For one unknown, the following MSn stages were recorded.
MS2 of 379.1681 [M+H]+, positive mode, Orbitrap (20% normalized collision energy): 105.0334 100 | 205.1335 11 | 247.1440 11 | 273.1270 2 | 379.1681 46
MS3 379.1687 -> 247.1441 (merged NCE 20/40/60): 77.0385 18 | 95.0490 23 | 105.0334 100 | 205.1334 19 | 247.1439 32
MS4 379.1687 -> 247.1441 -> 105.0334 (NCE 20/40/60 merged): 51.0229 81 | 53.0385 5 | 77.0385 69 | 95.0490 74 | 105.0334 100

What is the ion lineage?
C19H27N2O4S+ -(C5H8O2S)-> C14H19N2O2+ -(C7H14N2O)-> C7H5O+
Which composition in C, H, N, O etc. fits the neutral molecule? C19H26N2O4S. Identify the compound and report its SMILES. O=C(CS(=O)(=O)C1CCCC1)N1CCCN(C(=O)c2ccccc2)CC1.
